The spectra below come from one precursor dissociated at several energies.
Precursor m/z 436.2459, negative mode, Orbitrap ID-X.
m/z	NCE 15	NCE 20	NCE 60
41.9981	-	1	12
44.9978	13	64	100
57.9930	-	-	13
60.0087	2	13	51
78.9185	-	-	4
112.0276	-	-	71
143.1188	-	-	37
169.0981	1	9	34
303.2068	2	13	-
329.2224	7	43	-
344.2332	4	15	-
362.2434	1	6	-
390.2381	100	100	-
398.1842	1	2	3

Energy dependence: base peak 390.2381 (C21H32N3O4-) at low CE -> 44.9978 (CHO2-) at high CE.
Adduct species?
[M+HCOO]-
Which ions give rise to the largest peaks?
390.2381 C21H32N3O4-; 344.2332 C20H30N3O2-; 329.2224 C20H29N2O2-; 303.2068 C18H27N2O2-; 169.0981 C8H13N2O2-; 143.1188 C7H15N2O-; 112.0276 C4H4N2O2-; 60.0087 CH2NO2-
Elemental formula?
C21H33N3O4
Output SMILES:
CNC(=O)C(NC(=O)C(CCCc1ccccc1)C(C)N(O)C=O)C(C)(C)C
